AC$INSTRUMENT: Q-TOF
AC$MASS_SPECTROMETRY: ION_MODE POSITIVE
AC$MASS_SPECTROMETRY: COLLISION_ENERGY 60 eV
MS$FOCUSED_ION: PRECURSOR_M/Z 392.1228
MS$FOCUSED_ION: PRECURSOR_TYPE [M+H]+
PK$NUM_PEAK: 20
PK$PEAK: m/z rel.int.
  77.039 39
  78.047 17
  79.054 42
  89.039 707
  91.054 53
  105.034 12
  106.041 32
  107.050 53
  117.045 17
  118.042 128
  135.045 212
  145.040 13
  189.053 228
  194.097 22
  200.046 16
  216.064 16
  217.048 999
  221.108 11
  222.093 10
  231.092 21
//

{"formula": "C19H16F3N3O3", "smiles": "Cc1cc(-c2nnco2)ccc1NC(=O)c1ccc(COCC(F)(F)F)cc1", "name": "N-[2-methyl-4-(1,3,4-oxadiazol-2-yl)phenyl]-4-[(2,2,2-trifluoroethoxy)methyl]benzamide"}
